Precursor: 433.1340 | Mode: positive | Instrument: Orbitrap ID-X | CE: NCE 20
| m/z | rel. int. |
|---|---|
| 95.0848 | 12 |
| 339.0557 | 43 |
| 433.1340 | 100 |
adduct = [M+H]+
formula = C22H25ClN2O3S
smiles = CS(=O)(=O)N(Cc1ccccc1Cl)c1ccc(C(=O)NC2CC3CCC2C3)cc1
name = N-bicyclo[2.2.1]hept-2-yl-4-[(2-chlorobenzyl)(methylsulfonyl)amino]benzamide
